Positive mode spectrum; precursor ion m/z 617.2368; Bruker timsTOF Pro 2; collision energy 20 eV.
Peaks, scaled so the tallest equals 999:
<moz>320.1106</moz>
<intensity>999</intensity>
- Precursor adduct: [2M+Na]+
- State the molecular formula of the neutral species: C15H15N5O2
- In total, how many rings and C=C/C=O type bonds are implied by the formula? 11
